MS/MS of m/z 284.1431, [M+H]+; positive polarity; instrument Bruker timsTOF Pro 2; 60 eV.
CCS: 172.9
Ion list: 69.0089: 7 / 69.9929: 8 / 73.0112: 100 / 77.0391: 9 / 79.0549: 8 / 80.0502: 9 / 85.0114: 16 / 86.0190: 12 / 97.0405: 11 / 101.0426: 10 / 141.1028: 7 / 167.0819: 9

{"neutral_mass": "283.1354", "precursor_ion": "C13H22N3O2S+", "fragments": "86.0190 C4H6S+; 85.0114 C4H5S+; 73.0112 C3H5S+", "formula": "C13H21N3O2S", "rdbe": "5", "smiles": "CSC1(CNC(=O)Nc2cc(C(C)(C)C)on2)CC1"}
